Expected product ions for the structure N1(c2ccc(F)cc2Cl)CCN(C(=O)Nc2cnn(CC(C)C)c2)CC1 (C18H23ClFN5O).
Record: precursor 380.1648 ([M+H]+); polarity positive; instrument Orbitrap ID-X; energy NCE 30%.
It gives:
mz <- c(166.0974, 215.0747, 110.0347, 57.0698)
intensity <- c(100, 28, 21, 7)
